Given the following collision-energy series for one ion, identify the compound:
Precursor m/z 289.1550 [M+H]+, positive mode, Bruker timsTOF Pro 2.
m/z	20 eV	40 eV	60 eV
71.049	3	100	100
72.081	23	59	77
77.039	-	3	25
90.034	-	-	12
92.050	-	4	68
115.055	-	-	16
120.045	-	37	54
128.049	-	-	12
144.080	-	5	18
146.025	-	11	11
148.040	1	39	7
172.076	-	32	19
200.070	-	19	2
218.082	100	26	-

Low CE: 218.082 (C12H12NO3+) most intense. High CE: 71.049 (C4H7O+) most intense.
1. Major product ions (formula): 218.082 C12H12NO3+; 200.070 C12H10NO2+; 172.076 C11H10NO+; 148.040 C8H6NO2+; 146.025 C8H4NO2+; 144.080 C10H10N+; 128.049 C9H6N+; 120.045 C7H6NO+
2. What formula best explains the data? C16H20N2O3
3. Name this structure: N-[2-(pyrrolidine-1-carbonyl)phenyl]oxolane-2-carboxamide
4. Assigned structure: O=C(Nc1ccccc1C(=O)N1CCCC1)C1CCCO1
